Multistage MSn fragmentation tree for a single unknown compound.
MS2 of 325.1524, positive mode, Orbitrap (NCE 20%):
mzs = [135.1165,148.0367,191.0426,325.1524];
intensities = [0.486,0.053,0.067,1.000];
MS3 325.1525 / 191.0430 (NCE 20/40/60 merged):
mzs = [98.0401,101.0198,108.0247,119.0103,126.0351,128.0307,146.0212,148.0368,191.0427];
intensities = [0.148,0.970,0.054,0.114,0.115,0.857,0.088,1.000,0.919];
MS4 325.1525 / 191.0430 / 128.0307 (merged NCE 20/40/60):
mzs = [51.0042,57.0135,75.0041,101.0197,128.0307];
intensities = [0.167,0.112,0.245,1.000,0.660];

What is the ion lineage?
C17H20F3N2O+, minus C10H14 gives C7H6F3N2O+, minus CH2FNO gives C6H4F2N+
{"adduct": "[M+H]+", "formula": "C17H19F3N2O", "smiles": "O=C(Nc1ccc(F)c(F)c1F)NC12CC3CC(CC(C3)C1)C2"}
